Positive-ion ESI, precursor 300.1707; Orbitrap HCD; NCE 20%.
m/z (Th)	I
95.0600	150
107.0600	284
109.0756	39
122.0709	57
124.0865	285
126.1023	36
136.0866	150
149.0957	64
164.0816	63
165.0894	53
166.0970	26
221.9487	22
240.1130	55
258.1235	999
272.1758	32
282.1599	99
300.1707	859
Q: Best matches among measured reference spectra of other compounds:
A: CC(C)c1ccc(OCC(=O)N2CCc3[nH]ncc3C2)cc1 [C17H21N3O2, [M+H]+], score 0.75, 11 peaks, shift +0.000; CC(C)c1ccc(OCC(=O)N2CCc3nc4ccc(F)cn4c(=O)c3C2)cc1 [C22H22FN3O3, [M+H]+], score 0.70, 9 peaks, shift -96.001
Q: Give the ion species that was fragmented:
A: [M+H]+
Q: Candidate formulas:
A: C17H21N3O2 (+0.2 ppm), C9H25N5O4S (+2.3 ppm), C14H22FN3O3 (-3.7 ppm); 11 CHNOPSFCl formulas within 5 ppm
Q: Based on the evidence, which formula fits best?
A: C17H21N3O2
Q: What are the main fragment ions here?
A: 282.1599 C17H20N3O+, 258.1235 C14H16N3O2+, 164.0816 C8H10N3O+, 149.0957 C10H13O+, 136.0866 C7H10N3+, 124.0865 C6H10N3+, 107.0600 C6H7N2+, 95.0600 C5H7N2+
Q: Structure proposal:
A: CC(C)c1ccccc1OCC(=O)N1CCc2[nH]ncc2C1
